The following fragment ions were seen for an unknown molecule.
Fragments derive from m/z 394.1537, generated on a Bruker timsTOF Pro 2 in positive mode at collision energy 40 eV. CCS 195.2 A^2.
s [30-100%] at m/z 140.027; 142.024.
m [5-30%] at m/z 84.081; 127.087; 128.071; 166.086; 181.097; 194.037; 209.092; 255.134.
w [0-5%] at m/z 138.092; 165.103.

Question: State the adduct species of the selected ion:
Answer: [M+H]+
Question: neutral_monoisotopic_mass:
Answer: 393.1455
Question: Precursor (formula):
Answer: C19H25ClN3O4+
Question: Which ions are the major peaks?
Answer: 209.092 C10H13N2O3+, 140.027 C7H7ClN+, 84.081 C5H10N+
Question: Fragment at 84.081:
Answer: C5H10N+
Question: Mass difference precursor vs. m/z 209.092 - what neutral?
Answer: C9H12ClNO
Question: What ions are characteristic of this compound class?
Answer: 84.081 = tetrahydropyridinium (piperidine type)
Question: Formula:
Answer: C19H24ClN3O4
Question: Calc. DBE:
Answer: 9
Question: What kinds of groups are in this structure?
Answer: amide, lactam, carbamate, benzene ring, piperidine, aryl chloride
Question: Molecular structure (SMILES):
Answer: c1cc(Cl)ccc1N1CC(C(=O)N2CCCC(NC(=O)OCC)C2)CC1=O
